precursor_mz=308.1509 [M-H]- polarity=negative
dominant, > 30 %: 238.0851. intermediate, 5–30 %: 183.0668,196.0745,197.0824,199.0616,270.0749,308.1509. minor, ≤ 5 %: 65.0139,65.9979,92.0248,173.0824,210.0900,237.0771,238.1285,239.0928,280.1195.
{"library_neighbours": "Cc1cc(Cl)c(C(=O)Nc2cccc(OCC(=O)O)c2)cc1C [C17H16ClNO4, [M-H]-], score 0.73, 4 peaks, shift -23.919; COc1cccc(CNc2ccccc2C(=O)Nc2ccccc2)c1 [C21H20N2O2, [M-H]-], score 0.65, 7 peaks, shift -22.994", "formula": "C17H19N5O", "fragments": "280.1195 C15H14N5O-, 239.0928 C13H11N4O-, 238.0851 C13H10N4O-, 199.0616 C10H7N4O-, 197.0824 C11H9N4-, 196.0745 C11H8N4-, 183.0668 C10H7N4-", "neutral_losses": "C2H4 (ethylene) to 280.1195", "groups": "tertiary amine, benzene ring, pyrrolidine, pyrimidine", "smiles": "Cc1cccc(-c2nc3nc(CN4CCCC4)cc(=O)n3[nH]2)c1", "name": "2-(3-METHYLPHENYL)-5-[(PYRROLIDIN-1-YL)METHYL]-4H,7H-[1,2,4]TRIAZOLO[1,5-A]PYRIMIDIN-7-ONE", "instrument": "Orbitrap ID-X", "collision_energy": "60% (normalized)"}
